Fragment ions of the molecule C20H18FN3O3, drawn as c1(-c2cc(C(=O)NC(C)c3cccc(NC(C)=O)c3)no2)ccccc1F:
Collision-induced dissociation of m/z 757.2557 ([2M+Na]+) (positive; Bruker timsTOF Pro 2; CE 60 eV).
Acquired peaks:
STRONG at m/z 390.1227.
MEDIUM at m/z 227.0793.
WEAK at m/z 186.0338.
